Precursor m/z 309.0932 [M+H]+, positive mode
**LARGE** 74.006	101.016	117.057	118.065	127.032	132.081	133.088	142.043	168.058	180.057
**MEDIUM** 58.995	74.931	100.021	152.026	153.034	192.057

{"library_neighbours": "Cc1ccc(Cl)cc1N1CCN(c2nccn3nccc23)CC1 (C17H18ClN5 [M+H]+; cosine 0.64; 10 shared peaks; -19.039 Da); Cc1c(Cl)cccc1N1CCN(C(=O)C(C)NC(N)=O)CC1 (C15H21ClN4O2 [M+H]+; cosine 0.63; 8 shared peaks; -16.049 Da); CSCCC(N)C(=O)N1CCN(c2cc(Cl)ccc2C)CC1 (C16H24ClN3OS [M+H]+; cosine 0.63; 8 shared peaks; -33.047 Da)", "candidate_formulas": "C14H16F4OS (+0.4 ppm), C14H17ClN4S (-1.0 ppm), C19H13FO3 (+3.4 ppm); 32 CHNOPSFCl formulas within 5 ppm", "formula": "C14H17ClN4S", "fragments": "168.058 C9H11ClN+; 142.043 C5H8N3S+; 133.088 C9H11N+", "groups": "aniline nitrogen, benzene ring, piperazine, aryl chloride", "name": "1-(5-chloro-2-methylphenyl)-4-(3-methyl-1,2,4-thiadiazol-5-yl)piperazine", "smiles": "Cc1nsc(N2CCN(c3cc(Cl)ccc3C)CC2)n1", "instrument": "Orbitrap ID-X", "collision_energy": "60% (normalized)"}
